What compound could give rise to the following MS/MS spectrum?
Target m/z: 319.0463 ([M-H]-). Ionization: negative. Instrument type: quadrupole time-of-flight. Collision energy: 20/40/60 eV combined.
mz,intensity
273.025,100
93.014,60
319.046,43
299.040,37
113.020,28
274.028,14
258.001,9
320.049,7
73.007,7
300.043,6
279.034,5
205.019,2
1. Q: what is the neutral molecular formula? C14H10F2N4OS
2. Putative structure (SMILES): Cn1nc(-c2cccs2)nc1NC(=O)c1ccc(F)cc1F
